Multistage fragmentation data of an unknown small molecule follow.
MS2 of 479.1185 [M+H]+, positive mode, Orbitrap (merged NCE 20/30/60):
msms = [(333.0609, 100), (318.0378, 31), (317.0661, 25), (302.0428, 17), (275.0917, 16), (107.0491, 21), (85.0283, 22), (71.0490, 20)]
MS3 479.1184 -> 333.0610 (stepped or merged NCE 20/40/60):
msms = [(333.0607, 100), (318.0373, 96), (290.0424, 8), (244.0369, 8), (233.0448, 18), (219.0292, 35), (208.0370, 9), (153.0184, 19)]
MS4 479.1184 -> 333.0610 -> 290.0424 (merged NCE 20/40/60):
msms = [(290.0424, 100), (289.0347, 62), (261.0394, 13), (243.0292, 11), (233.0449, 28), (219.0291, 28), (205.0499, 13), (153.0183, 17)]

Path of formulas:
C22H23O12+ -(C6H10O4)-> C16H13O8+ -(C2H3O)-> C14H10O7+
{"formula": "C22H22O12", "class": "Flavonoids / Flavonoid glycosides", "np_class": "Shikimates and Phenylpropanoids / Flavonoids / Flavonols", "smiles": "COc1c(O)cc(-c2oc3cc(O)cc(O)c3c(=O)c2OC2OC(C)C(O)C(O)C2O)cc1O", "name": "Mearnsitrin", "reported_from": "Syzygium samarangense, Acacia silvestris, among others"}
